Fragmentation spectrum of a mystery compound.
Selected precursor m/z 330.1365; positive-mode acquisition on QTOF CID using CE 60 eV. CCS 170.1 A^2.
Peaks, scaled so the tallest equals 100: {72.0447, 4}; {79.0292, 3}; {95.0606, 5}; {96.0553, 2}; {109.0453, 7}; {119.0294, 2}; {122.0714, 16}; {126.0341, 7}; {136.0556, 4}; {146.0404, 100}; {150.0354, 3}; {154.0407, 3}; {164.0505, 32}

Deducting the [M+H]+ adduct from the precursor gives 330.1365 - 1.0073 = 329.1292 Da.
For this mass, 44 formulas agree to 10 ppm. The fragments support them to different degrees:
C16H16FN5O2 +1.3 ppm, 100%
C13H17F2N5O3 -2.2 ppm, 95%
C14H21FN3O3P -3.7 ppm, 95%
C13H20FN5O2S -9.0 ppm, 95%
Fragments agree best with C16H16FN5O2, which has 11 rings plus double bonds and a +1.3 ppm error.
The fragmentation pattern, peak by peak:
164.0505 C9H7FNO+, loss of C7H10N4O
146.0404 C9H5FN+, loss of C7H12N4O2
136.0556 C8H7FN+, loss of C8H10N4O2
126.0341 C9H4N+, loss of C7H13FN4O2
122.0714 C6H8N3+, loss of C10H9FN2O2
109.0453 C7H6F+, loss of C9H11N5O2; fluorobenzyl
95.0606 C5H7N2+, loss of C11H10FN3O2
79.0292 C4H3N2+, loss of C12H14FN3O2
72.0447 C3H6NO+, loss of C13H11FN4O
Suggested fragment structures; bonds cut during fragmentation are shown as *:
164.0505 *C1CC(=O)Nc2cc(F)ccc21
122.0714 *CCNc1cnccn1
79.0292 *c1cnccn1
72.0447 *CCNC(*)=O
Everything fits O=C1CC(C(=O)NCCNc2cnccn2)c2ccc(F)cc2N1, a C16H16FN5O2 molecule.
